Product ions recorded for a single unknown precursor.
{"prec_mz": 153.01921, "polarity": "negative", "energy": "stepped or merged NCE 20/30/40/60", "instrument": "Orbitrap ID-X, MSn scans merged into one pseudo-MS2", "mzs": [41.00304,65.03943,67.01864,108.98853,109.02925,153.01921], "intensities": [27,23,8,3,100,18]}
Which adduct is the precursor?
[M-H]-
Molecular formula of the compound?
C7H6O4
Annotated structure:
O=C(O)c1cc(O)cc(O)c1
Name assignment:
3,5-DIHYDROXYBENZOIC ACID
